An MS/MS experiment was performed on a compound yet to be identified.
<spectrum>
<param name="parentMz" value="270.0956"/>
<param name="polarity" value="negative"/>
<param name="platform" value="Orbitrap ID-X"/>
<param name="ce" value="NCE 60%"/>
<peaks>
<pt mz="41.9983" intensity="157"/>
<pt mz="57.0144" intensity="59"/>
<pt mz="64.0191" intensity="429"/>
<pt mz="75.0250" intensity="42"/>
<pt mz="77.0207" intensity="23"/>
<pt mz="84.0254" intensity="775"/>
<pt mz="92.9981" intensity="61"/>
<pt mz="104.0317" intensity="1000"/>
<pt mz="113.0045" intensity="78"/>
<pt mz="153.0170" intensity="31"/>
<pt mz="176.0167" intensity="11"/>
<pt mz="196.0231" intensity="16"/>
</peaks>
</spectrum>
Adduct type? [M-H]-
Suggest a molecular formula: C10H16F3NO4
Give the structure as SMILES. CC(C)(C)OC(=O)NC(CCC(F)(F)F)C(=O)O
